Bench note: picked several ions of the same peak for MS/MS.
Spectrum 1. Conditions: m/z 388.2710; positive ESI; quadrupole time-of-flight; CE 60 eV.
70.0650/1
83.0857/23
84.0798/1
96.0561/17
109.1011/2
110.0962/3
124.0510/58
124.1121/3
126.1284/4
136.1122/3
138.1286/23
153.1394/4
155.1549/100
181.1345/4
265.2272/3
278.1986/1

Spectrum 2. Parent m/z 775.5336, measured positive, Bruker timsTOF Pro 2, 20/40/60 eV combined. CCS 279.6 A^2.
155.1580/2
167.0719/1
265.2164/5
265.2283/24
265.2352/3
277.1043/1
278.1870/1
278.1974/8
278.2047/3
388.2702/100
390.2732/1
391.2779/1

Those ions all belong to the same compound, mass 387.2637 from 388.2710 as [M+H]+; 387.2632 from 775.5336 as [2M+H]+.
Determine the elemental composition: C21H33N5O2. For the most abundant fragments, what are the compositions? from the [2M+H]+ precursor, 388.2702 C21H34N5O2+; 278.1974 C14H24N5O+; 265.2283 C16H29N2O+. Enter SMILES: Cc1n[nH]c(CC(=O)N2CCCC(C3CCN(C(=O)C4CCCCC4)C3)C2)n1.
